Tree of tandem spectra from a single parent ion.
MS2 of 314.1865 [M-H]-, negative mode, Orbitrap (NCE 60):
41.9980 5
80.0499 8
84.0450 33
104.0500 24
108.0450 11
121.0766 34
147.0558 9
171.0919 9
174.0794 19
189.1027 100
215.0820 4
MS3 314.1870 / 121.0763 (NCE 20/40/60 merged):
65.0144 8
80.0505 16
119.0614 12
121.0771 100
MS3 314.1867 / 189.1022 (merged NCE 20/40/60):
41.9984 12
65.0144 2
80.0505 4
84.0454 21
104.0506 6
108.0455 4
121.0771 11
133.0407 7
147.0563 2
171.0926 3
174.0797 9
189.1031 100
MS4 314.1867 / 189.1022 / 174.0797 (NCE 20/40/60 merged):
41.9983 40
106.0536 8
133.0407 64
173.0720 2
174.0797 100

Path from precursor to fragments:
C18H24N3O2-, minus C11H15NO2 gives C7H9N2-
C18H24N3O2-, minus C7H11NO gives C11H13N2O-, minus CH3 gives C10H10N2O-
formula: C18H25N3O2
smiles: C(=O)(Nc1cc(NC(=O)NC2CCCCC2)ccc1C)C1CC1
name: N-(5-{[(cyclohexylamino)carbonyl]amino}-2-methylphenyl)cyclopropanecarboxamide
